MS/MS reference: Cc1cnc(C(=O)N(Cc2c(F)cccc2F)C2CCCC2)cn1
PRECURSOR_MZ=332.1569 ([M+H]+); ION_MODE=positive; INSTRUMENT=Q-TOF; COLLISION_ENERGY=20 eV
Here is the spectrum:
127.0365: 1.00 (C7H5F2+)
204.1137: 0.03 (C11H14N3O+)
210.1091: 0.08 (C12H14F2N+)
264.0948: 0.46 (C13H12F2N3O+)
332.1575: 0.21 (C18H20F2N3O+)
CCS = 171.0
